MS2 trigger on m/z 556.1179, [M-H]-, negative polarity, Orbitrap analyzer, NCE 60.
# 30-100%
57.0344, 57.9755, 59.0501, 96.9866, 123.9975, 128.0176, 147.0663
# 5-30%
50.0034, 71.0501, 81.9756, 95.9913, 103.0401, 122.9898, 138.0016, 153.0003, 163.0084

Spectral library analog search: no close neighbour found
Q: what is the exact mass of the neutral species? 557.1250
Empirical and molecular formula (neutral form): C21H27N5O9S2
Best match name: cefpodoxime proxetil
Canonical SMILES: N(C(=O)C(=NOC)c1csc(N)n1)C1C(=O)N2C(C(=O)OC(C)OC(=O)OC(C)C)=C(COC)CSC12
